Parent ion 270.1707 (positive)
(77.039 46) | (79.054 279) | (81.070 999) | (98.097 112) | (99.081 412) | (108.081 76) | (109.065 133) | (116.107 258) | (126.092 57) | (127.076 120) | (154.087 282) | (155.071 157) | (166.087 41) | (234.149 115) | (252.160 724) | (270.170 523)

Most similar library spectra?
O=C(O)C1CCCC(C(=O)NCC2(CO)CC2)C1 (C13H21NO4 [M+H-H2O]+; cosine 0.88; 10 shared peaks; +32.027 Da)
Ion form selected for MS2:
[M+H]+
Formula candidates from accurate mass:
C11H24FNO5 (-1.6 ppm), C14H23NO4 (+2.7 ppm), C8H24N5O3P (+6.5 ppm); 11 CHNOPSFCl formulas within 10 ppm
What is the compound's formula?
C14H23NO4
Any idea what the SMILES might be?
C1(C(=O)O)CCCC(C(=O)NCC2(C)CCCO2)C1
Identify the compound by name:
3-{[(2-methyloxolan-2-yl)methyl]carbamoyl}cyclohexane-1-carboxylic acid
Instrument:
Bruker timsTOF Pro 2
Which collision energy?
20/40/60 eV combined
CCS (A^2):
159.7
